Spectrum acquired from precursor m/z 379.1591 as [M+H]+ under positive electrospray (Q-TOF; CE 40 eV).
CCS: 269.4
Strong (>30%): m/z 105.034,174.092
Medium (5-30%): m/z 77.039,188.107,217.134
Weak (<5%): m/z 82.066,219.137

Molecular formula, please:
C21H22N4OS
What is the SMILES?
O=C(NC1CCN(Cc2nnc(-c3ccccc3)s2)CC1)c1ccccc1
